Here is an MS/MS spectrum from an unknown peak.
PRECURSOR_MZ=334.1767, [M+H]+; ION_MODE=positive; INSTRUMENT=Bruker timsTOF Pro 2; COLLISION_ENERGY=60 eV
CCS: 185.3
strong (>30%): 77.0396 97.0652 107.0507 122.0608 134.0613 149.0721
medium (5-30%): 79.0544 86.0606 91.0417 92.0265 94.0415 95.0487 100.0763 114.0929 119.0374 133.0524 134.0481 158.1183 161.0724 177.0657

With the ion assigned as [M+H]+, the free molecule has mass 334.1767 - 1.0073 = 333.1694.
32 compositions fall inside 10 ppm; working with C17H23N3O4 (+1.7 ppm; RDBE 8).
MS2 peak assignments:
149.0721 C8H9N2O+, loss of C9H15NO3
122.0608 C7H8NO+, loss of C10H16N2O3
107.0507 C7H7O+, loss of C10H17N3O3
97.0652 C6H9O+, loss of C11H15N3O3
92.0265 C4H2N3+, loss of C13H22O4
79.0544 C6H7+, loss of C11H17N3O4
77.0396 C6H5+, loss of C11H19N3O4; phenyl
Fragment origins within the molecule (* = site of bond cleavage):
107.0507 *c1ccc(OC)cc1
97.0652 *CC1(*)CCOCC1
79.0544 *c1ccc(*)cc1
77.0396 *c1ccc(*)cc1
Formula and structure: C17H23N3O4; COc1ccc(-c2noc(CN(C)C3(CO)CCOCC3)n2)cc1
